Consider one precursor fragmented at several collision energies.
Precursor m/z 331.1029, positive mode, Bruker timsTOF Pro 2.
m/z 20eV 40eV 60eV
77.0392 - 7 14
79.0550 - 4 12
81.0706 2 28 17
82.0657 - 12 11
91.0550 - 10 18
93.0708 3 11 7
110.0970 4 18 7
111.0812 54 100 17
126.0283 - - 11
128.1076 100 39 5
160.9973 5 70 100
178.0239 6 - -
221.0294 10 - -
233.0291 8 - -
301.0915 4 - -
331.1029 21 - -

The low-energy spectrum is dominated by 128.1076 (C7H14NO+), the high-energy spectrum by 160.9973 (C7H4ClF2+).
{"adduct": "[M+H]+", "formula": "C15H17ClF2N2O2", "smiles": "O=C(NCc1cc(F)c(Cl)cc1F)NC1CC12CCOCC2", "name": "1-[(4-chloro-2,5-difluorophenyl)methyl]-3-{6-oxaspiro[2.5]octan-1-yl}urea"}
